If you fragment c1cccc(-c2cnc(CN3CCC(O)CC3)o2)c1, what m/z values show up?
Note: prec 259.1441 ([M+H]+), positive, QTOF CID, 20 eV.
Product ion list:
103.055:11 114.092:69 158.061:100 259.145:54
CCS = 164.5
